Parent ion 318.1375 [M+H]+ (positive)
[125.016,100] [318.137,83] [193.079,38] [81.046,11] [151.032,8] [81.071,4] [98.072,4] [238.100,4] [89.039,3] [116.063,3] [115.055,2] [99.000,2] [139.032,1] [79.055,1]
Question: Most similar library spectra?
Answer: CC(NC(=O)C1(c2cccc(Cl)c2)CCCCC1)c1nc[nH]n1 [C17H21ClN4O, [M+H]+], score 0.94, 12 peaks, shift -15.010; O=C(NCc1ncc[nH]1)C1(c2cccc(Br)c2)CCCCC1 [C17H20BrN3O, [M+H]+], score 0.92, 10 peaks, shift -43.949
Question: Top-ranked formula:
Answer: C17H20ClN3O
Question: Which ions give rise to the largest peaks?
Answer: 238.100 C13H17ClNO+, 193.079 C12H14Cl+, 151.032 C9H8Cl+, 125.016 C7H6Cl+, 98.072 C4H8N3+, 89.039 C7H5+, 81.071 C6H9+, 81.046 C4H5N2+
Question: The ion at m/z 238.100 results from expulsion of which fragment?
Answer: C4H4N2
Question: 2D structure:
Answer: O=C(NCc1ncc[nH]1)C1(c2cccc(Cl)c2)CCCCC1
Question: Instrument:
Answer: Bruker timsTOF Pro 2
Question: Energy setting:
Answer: stepped 20/40/60 eV
Question: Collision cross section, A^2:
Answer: 178.3
